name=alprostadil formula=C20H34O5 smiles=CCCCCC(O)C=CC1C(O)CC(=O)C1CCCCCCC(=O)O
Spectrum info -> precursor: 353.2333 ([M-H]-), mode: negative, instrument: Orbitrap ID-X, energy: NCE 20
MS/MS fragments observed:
MAJOR [over 30%]: 235.133 [C14H19O3-] 317.211 [C20H29O3-]. MODERATE [5 to 30%]: 335.222 [C20H31O4-]. MINOR [up to 5%]: 273.221 [C19H29O-] 353.232 [C20H33O5-].
